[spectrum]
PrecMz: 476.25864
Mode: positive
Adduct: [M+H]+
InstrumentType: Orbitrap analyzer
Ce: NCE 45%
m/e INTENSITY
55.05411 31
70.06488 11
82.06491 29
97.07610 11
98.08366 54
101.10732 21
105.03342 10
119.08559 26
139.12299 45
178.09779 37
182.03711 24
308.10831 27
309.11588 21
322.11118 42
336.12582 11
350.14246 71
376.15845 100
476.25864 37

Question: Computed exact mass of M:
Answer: 475.2496
Question: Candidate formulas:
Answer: C14H34FN9O8 (-0.2 ppm), C18H43ClN5O3PS (+0.2 ppm), C19H43Cl2N5O2S (-0.2 ppm), C33H33NO2 (+0.5 ppm), C26H30FN7O (+3.7 ppm); 72 CHNOPSFCl formulas within 5 ppm
Question: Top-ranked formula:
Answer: C26H30FN7O
Question: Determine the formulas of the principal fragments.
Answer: 376.15845 C21H19FN5O+, 350.14246 C19H17FN5O+, 98.08366 C5H10N2+
Question: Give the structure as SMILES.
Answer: Fc1cc2nccc(-c3cnn4cc(N5CCC(N6CCN(C)CC6)CC5)cnc34)c2cc1OC
Question: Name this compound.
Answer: ALK2-IN-4
